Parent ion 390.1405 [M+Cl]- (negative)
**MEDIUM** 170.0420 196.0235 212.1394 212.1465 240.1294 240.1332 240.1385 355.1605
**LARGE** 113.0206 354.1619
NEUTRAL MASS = 355.1707
CANDIDATE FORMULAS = C10H23F2N9OS (-0.9 ppm), C17H23F2N3O3 (+1.0 ppm), C14H24F3N3O4 (-2.2 ppm); 47 CHNOPSFCl formulas within 10 ppm
FORMULA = C17H23F2N3O3
FRAGMENTS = 354.1619 C17H22F2N3O3-, 212.1394 C10H18N3O2-, 196.0235 C9H4F2NO2-, 170.0420 C8H6F2NO-, 113.0206 C6H3F2-
NEUTRAL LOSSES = ClH (hydrogen chloride) to 354.1619
SMILES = CN(C)C1(CNC(=O)CNC(=O)c2cc(F)cc(F)c2)CCOCC1
INSTRUMENT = Bruker timsTOF Pro 2
COLLISION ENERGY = 40 eV
CCS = 186.8
